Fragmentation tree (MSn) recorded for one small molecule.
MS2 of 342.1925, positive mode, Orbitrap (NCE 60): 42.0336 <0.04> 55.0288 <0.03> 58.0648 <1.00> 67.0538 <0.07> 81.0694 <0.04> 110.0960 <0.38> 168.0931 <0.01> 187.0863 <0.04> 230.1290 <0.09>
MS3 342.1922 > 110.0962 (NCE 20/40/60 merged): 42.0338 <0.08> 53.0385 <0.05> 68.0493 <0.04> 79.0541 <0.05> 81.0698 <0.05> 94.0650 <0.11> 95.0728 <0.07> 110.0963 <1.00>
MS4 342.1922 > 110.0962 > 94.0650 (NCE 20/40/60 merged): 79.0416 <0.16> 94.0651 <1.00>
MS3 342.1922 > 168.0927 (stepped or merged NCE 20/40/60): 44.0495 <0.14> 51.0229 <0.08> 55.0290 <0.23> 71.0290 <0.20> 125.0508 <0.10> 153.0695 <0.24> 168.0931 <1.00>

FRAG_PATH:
C18H24N5O2+ -(C11H12N4O2)-> C7H12N+ -(CH4)-> C6H8N+
1. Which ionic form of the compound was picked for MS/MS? [M+H]+
2. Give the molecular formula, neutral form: C18H23N5O2
3. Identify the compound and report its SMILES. CC(C)c1noc(CN2CCCC(COc3cc(C#N)ccn3)C2)n1
